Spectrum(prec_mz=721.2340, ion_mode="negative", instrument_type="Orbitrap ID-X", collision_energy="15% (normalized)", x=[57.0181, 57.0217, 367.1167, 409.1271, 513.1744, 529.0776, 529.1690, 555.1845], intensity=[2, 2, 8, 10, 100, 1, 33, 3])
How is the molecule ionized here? [M+HCOO]-. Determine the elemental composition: C33H40O15. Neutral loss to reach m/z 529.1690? C7H12O6. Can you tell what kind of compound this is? Phenylpropanoids and polyketides > Flavonoids > Flavonoid glycosides. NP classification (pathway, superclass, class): Shikimates and Phenylpropanoids / Flavonoids. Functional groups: phenol; alcohol; methoxy; glycoside; benzene ring; prenyl. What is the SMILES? c1cc(-c2oc3c(CC=C(C)C)c(OC4OC(CO)C(O)C(O)C4O)cc(O)c3c(=O)c2OC2OC(C)C(O)C(O)C2O)ccc1OC. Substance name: Icariin. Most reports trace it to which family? Berberidaceae.
